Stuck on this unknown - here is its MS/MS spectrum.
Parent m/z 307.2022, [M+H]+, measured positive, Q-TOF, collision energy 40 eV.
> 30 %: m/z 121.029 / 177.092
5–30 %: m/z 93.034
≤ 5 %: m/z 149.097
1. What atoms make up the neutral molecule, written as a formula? C17H26N2O3
2. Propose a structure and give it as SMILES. CC(C)COc1cccc(C(=O)N2CC(O)C(N(C)C)C2)c1
